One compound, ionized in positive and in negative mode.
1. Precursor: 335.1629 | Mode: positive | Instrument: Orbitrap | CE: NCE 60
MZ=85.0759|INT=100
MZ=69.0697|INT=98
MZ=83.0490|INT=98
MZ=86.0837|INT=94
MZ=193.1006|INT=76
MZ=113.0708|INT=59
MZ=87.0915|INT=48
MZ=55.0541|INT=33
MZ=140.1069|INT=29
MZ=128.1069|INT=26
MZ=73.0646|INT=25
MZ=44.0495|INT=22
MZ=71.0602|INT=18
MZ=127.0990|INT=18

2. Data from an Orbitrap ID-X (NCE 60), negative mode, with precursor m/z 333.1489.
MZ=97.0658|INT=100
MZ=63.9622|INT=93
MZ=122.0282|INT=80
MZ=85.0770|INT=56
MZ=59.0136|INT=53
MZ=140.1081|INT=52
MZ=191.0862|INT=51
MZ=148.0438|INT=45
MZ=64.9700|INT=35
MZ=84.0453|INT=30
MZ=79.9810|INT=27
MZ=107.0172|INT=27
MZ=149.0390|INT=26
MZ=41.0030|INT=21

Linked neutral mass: 334.1556 from 335.1629 as [M+H]+, 334.1562 from 333.1489 as [M-H]-
FORMULA: C14H26N2O5S
FRAGMENTS: from the [M-H]- precursor, 122.0282 C3H8NO2S-, 97.0658 C6H9O-, 85.0770 C4H9N2-, 63.9622 O2S-, 59.0136 C2H3O2-
SMILES: CCCS(=O)(=O)N1CCN(C(=O)CC(C)(C)CC(=O)O)CC1
